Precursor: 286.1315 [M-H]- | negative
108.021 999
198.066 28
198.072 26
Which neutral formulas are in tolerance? C8H23Cl2N7 (-1.5 ppm), C14H17N5O2 (+1.9 ppm), C9H17F4N5O (+6.5 ppm), C11H23F2NO3S (+7.3 ppm); 19 CHNOPSFCl formulas within 10 ppm
What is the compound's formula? C14H17N5O2
Top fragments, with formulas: 108.021 C4H2N3O-
From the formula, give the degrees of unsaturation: 9
Molecular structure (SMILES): CN(C)c1cccc(C(=O)Nc2cnn(CC(N)=O)c2)c1
Name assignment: N-[1-(carbamoylmethyl)-1H-pyrazol-4-yl]-3-(dimethylamino)benzamide
Instrument: Bruker timsTOF Pro 2
Collision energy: 60 eV
CCS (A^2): 175.8
